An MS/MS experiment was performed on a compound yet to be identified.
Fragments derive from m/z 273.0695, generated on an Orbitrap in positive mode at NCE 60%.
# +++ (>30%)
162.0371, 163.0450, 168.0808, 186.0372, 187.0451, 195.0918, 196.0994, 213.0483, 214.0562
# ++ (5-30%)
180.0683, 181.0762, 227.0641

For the [M+H]+ case the neutral comes to 273.0695 - 1.0073 = 272.0622 Da.
5 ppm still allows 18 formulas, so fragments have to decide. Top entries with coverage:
C8H11F3N2O5 +0.8 ppm, 60%
C14H12N2O2S +1.0 ppm, 100%
C9H15F2O5P -1.1 ppm, 36%
C10H15ClF2O4 -1.7 ppm, 36%
C11H13FN2O3S -3.2 ppm, 23%
m/z 163.0450 cannot arise from C8H11F3N2O5, but from C14H12N2O2S it is readily C9H9NS+.
C14H12N2O2S (+1.0 ppm, RDBE 10) gives the best fit to the product ions.
Major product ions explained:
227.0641 C13H11N2S+, loss of formic acid (or H2O + CO) (CH2O2)
214.0562 C12H10N2S+, loss of C2H3O2
213.0483 C12H9N2S+, loss of C2H4O2
163.0450 C9H9NS+, loss of C5H4NO2
162.0371 C9H8NS+, loss of C5H5NO2
The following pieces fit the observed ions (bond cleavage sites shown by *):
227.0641 *c1sc2nc(C)cc(C)c2c1-n1cccc1
163.0450 *c1sc2nc(C)cc(C)c2c1*
162.0371 *c1sc2nc(C)cc(C)c2c1*
These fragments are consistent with 4,6-dimethyl-3-(1H-pyrrol-1-yl)thieno[2,3-b]pyridine-2-carboxylic acid, C14H12N2O2S (c12c(C)cc(C)nc1sc(C(=O)O)c2-n1cccc1).
